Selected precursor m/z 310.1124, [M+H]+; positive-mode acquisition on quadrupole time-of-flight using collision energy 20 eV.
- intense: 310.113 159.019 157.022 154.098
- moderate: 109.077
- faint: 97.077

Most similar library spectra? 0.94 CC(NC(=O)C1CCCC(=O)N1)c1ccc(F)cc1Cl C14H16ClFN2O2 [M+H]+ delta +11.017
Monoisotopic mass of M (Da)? 309.1044
Candidate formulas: C15H17ClFN3O (+2.3 ppm), C13H16FN5OS (-2.7 ppm), C13H22ClFNO2P (-3.1 ppm), C10H20ClN5O2S (+8.1 ppm), C12H17F2NO6 (+8.8 ppm); 40 CHNOPSFCl formulas within 10 ppm
Predicted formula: C15H17ClFN3O
What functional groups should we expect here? amide; benzene ring; pyrazole; aryl fluoride; aryl chloride
Which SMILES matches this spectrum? c1(C)cc(C)nn1CC(=O)NC(C)c1ccc(F)cc1Cl
Name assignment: N-[(1R)-1-(2-chloro-4-fluorophenyl)ethyl]-2-(3,5-dimethyl-1H-pyrazol-1-yl)acetamide
